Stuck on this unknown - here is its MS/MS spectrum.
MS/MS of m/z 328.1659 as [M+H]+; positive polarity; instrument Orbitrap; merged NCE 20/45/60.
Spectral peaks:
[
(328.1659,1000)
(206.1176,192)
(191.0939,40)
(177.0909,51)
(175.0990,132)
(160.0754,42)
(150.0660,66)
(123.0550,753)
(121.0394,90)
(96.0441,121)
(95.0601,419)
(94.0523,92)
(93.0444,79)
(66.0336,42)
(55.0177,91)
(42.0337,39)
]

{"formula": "C18H21N3O3", "smiles": "COc1cc2c(cc1OC)CCN(C(=O)c1ccnnc1C)CC2"}
